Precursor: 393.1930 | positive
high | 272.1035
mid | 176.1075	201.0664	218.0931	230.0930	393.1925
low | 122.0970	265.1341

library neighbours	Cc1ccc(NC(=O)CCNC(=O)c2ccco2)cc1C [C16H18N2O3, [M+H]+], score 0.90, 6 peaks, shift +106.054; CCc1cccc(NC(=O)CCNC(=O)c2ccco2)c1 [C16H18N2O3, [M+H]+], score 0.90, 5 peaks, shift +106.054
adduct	[M+H]+
formula	C22H24N4O3
groups	amide, methoxy, benzene ring, pyrazole
smiles	c1(OC)cn(-c2ccccc2)nc1C(=O)NCCC(=O)N(C)Cc1ccccc1
instrument	Bruker timsTOF Pro 2
collision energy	20 eV
ccs	204.8
